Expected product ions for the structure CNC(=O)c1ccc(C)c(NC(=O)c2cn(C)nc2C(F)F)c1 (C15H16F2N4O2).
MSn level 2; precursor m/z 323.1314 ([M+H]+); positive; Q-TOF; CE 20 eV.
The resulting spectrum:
strong (>30%): 283.1196 [C15H15N4O2+]
medium (5-30%): 292.0898 [C14H12F2N3O2+] 303.1257 [C15H16FN4O2+]
weak (<5%): 226.0978 [C13H12N3O+] 246.1037 [C13H13FN3O+] 252.0771 [C14H10N3O2+] 254.0931 [C14H12N3O2+] 268.0953 [C14H12N4O2+] 323.1316 [C15H17F2N4O2+]
